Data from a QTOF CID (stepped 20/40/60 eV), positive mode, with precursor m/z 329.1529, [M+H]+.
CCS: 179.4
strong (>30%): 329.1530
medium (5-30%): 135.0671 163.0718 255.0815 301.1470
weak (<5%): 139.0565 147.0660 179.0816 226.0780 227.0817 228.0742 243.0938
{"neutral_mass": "328.1448", "precursor_ion": "C16H18FN6O+", "fragments": "255.0815 C12H8FN6+, 163.0718 C6H7N6+, 139.0565 C8H8FO+", "formula": "C16H17FN6O", "rdbe": "11", "groups": "methoxy, aniline nitrogen, benzene ring, pyrrolidine, pyrimidine, aryl fluoride", "smiles": "n1(C)nnc2c(N3CCC(c4ccc(OC)c(F)c4)C3)ncnc21"}
